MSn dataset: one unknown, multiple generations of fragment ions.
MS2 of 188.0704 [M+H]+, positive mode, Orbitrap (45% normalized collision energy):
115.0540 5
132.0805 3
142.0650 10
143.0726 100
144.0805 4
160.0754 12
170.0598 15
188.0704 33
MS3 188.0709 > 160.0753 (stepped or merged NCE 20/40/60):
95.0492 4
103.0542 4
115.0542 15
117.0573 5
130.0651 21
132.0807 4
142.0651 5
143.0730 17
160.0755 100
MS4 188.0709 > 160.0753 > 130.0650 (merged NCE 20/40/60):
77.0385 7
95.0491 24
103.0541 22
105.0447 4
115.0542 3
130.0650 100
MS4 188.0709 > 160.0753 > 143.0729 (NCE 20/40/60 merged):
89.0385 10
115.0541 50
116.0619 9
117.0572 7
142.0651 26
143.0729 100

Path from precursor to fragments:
C11H10NO2+ -(CO)-> C10H10NO+ -(CH2O)-> C9H8N+
C11H10NO2+ -(CO)-> C10H10NO+ -(HO)-> C10H9N+
formula	C11H9NO2
name	2-(QUINOLIN-3-YL)ACETIC ACID
smiles	O=C(O)Cc1cnc2ccccc2c1
